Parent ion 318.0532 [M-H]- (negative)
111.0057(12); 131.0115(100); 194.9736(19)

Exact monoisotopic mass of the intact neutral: 319.0602
Which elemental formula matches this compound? C12H12F3N3O2S
Main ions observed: 194.9736 C6H2F3O2S-, 131.0115 C6H2F3-, 111.0057 C6HF2-
Which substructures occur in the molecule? sulfonamide, benzene ring, pyrazole, aryl fluoride
In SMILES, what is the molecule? CC(C)c1cc(NS(=O)(=O)c2cc(F)c(F)c(F)c2)[nH]n1
Which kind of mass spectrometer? Bruker timsTOF Pro 2
CE: 40 eV
CCS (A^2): 163.7
